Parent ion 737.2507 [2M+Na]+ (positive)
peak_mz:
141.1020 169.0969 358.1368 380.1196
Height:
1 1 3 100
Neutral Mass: 357.1300
Formula: C16H18F3N3O3
Smiles: N1C(=O)N(CC(=O)Nc2ccc(C(F)(F)F)cc2)C(=O)C1CC(C)C
Name: 2-[4-(2-methylpropyl)-2,5-dioxoimidazolidin-1-yl]-N-[4-(trifluoromethyl)phenyl]acetamide
Instrument: Bruker timsTOF Pro 2
Collision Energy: stepped 20/40/60 eV
Ccs: 258.3
